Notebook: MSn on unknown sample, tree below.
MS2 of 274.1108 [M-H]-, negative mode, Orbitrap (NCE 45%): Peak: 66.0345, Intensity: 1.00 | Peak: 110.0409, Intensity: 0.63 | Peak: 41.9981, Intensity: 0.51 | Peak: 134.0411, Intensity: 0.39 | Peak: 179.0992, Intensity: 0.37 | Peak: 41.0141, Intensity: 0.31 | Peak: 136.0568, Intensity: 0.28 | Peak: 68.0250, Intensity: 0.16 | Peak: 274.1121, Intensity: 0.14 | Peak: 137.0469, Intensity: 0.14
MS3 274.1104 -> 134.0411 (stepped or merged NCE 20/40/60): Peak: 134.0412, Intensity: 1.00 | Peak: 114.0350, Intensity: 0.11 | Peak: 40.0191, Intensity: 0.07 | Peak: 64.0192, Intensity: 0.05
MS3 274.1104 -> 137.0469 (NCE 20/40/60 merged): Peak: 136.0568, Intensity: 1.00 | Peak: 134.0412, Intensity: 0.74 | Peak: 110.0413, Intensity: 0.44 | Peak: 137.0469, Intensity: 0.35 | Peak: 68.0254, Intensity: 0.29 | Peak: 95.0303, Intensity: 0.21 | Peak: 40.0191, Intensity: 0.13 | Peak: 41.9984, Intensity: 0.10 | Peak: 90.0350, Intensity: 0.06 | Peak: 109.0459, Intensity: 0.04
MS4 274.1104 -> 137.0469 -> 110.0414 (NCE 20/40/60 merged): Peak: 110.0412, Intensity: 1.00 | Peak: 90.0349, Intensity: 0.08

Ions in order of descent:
C13H13FN5O- -(C5H8N4O)-> C8H5FN-
C13H13FN5O- -(C8H8FN)-> C5H5N4O-
{"formula": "C13H14FN5O", "smiles": "O=C(c1cn[nH]n1)N1CCN(c2ccc(F)cc2)CC1"}
